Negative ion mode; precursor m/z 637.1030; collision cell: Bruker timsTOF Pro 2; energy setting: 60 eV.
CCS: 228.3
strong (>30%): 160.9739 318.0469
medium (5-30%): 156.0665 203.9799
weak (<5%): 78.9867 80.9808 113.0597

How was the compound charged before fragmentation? [2M-H]-. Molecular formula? C12H17NO5S2. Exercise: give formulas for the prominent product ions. 203.9799 C6H6NO3S2-; 160.9739 C5H5O2S2-; 156.0665 C7H10NO3-. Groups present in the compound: carboxylic acid; amide; sulfone; thiophene. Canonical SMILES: CCCC(CNC(=O)c1ccc(S(C)(=O)=O)s1)C(=O)O.
